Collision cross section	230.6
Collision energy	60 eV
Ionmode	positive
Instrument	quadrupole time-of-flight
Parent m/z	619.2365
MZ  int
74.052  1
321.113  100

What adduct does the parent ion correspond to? [2M+Na]+. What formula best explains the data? C16H15FN4O. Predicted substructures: amide; benzene ring; pyrazole; aryl fluoride. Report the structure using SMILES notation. Cc1[nH]ccc1C(=O)NCc1ccn(-c2ccc(F)cc2)n1. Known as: N-{[1-(4-fluorophenyl)-1H-pyrazol-3-yl]methyl}-2-methyl-1H-pyrrole-3-carboxamide.
